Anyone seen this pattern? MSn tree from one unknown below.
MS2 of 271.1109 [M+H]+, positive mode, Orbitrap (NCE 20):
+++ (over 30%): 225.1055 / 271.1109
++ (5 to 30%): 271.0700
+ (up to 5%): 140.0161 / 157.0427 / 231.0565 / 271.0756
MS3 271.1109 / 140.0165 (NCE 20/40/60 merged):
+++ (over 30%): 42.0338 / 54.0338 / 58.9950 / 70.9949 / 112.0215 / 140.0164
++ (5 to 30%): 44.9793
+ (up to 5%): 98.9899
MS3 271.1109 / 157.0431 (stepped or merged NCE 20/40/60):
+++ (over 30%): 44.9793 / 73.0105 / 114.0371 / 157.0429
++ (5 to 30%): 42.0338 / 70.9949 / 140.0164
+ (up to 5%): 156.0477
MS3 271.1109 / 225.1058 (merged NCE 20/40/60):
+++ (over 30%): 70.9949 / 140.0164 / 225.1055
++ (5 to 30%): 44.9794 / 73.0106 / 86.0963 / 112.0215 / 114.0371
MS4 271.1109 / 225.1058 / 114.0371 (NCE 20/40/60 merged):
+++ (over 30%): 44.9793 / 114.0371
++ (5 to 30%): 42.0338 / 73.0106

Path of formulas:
C12H19N2O3S+, minus C6H13NO2 gives C6H6NOS+
C12H19N2O3S+, minus C6H10O2 gives C6H9N2OS+
C12H19N2O3S+, minus CH2O2 gives C11H17N2OS+, minus C6H9NO gives C5H8NS+
Question: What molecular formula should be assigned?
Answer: C12H18N2O3S
Question: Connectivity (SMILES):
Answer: Cc1nc(C)c(C(=O)NC(C)(C(=O)O)C(C)C)s1
Question: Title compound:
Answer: 2-[(2,4-dimethyl-1,3-thiazol-5-yl)formamido]-2,3-dimethylbutanoic acid
